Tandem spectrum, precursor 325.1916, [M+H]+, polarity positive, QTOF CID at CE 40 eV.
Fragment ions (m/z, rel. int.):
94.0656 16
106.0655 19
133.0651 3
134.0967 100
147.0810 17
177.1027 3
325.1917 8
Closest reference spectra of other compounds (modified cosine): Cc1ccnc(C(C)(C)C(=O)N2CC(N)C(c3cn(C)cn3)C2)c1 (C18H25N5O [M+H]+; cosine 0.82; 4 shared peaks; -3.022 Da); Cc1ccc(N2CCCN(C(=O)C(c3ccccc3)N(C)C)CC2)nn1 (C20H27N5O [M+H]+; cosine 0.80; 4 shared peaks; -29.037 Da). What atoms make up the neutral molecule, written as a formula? C20H24N2O2. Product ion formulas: 147.0810 C10H11O+; 134.0967 C9H12N+; 106.0655 C7H8N+; 94.0656 C6H8N+. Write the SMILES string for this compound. COc1ccc2c(c1)C(C(=O)NC(C)(C)c1ccc(C)nc1)CC2.
